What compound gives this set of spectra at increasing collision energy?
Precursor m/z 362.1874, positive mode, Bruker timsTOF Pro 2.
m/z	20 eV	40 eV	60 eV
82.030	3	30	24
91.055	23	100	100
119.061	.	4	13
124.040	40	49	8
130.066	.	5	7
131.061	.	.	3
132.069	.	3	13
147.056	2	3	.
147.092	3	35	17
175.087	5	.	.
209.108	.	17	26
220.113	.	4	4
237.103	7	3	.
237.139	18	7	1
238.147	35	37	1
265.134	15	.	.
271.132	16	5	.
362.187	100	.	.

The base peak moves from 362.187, C22H24N3O2+, at the lowest energy to 91.055, C7H7+, at the highest.
1. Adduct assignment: [M+H]+
2. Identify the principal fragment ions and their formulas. 271.132 C15H17N3O2+; 265.134 C17H17N2O+; 238.147 C16H18N2+; 237.139 C16H17N2+; 209.108 C14H13N2+; 147.092 C9H11N2+; 132.069 C8H8N2+; 124.040 C6H6NO2+
3. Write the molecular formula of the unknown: C22H23N3O2
4. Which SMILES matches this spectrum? Cc1noc(C)c1C(=O)N1CCCN(Cc2ccccc2)c2ccccc21
